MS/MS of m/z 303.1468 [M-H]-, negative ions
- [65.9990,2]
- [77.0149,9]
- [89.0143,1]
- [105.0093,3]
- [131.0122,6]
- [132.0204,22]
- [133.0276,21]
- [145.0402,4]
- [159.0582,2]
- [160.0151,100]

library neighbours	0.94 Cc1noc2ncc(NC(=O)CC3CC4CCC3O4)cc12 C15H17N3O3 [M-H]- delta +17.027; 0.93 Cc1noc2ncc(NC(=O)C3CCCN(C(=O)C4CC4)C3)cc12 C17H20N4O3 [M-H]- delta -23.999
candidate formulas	C7H22ClFN8O2 (+0.8 ppm), C15H20N4O3 (+1.8 ppm), C13H22F2N4S (+2.5 ppm), C13H17FN8 (-6.4 ppm), C15H23ClF2N2 (+7.5 ppm); 20 CHNOPSFCl formulas within 10 ppm
formula	C15H20N4O3
fragments	160.0151 C7H2N3O2-, 132.0204 C6H2N3O-
groups	amide, pyridine
smiles	Cc1noc2ncc(NC(=O)CCCC(=O)NC(C)C)cc12
name	N'-{3-methyl-[1,2]oxazolo[5,4-b]pyridin-5-yl}-N-(propan-2-yl)pentanediamide
instrument	Bruker timsTOF Pro 2
collision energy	60 eV
ccs	175.3
